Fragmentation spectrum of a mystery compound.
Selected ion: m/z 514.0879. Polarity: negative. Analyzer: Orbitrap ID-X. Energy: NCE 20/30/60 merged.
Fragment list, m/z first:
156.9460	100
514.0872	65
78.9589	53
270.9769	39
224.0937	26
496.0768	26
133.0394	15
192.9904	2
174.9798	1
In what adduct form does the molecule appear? [M-H]-. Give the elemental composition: C18H23N5O9P2. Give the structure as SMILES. N(Cc1ccccc1)c1ncnc2c1ncn2C1OC(COP(=O)(O)CP(=O)(O)O)C(O)C1O.
